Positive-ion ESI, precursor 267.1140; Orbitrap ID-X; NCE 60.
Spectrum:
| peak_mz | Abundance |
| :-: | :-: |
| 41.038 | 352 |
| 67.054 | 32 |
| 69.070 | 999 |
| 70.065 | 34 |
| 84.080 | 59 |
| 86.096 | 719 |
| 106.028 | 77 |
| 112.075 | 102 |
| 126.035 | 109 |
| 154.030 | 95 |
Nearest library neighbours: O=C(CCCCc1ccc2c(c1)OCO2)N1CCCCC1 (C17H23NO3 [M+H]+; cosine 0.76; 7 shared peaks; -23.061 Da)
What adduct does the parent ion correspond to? [M+H]+
Determine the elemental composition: C13H15FN2O3
Proposed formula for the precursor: C13H16FN2O3+
Q: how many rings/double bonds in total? 7
Any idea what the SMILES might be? C1CCN(C(=O)Nc2ccc(C(=O)O)cc2F)CC1
